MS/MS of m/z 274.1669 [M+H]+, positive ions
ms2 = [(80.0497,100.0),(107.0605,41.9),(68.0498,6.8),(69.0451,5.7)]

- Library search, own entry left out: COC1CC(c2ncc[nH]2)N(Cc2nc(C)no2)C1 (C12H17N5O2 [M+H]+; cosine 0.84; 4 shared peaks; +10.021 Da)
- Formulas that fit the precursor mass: C14H19N5O (+2.4 ppm), C8H21F2N5O3 (-5.9 ppm), C13H23NO5 (+7.3 ppm), C11H23N5OS (-9.9 ppm); 10 CHNOPSFCl formulas within 10 ppm
- State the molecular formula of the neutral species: C14H19N5O
- Top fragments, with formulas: 107.0605 C6H7N2+; 80.0497 C5H6N+; 69.0451 C3H5N2+; 68.0498 C4H6N+
- From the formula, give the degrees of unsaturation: 8
- Enter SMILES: COC1CC(c2ncc[nH]2)N(Cc2cnc(C)nc2)C1
- Identity: 5-{[(4R)-2-(1H-imidazol-2-yl)-4-methoxypyrrolidin-1-yl]methyl}-2-methylpyrimidine
- Instrument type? Bruker timsTOF Pro 2
- Energy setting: 60 eV
- CCS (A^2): 158.7
